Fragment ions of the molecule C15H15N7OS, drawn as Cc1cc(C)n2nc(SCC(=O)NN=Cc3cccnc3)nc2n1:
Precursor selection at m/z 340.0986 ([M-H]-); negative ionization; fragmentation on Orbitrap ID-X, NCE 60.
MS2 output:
S [> 30 %] | 147.0678 [C7H7N4-]
M [5–30 %] | 66.0096, 146.0600 [C7H6N4-], 162.0788, 179.0400 [C7H7N4S-]
W [≤ 5 %] | 105.0458 [C6H5N2-], 161.0709, 178.0321
